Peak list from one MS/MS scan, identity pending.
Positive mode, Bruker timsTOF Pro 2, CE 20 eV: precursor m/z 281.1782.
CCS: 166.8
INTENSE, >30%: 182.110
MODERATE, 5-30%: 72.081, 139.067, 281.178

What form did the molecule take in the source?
[M+H]+
Chemical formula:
C14H21FN4O
Write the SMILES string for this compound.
CC(C)C(N)C(=O)N1CCN(c2ccc(F)cn2)CC1
